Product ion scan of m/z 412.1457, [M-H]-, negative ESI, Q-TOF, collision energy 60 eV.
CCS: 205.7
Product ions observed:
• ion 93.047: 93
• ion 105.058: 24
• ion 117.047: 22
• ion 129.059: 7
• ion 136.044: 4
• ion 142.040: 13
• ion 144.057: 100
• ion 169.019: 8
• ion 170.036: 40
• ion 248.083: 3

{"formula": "C20H23N5O3S", "smiles": "CCN(CC)S(=O)(=O)c1cc(NC(=O)c2cnn(-c3cccnc3)c2)ccc1C"}
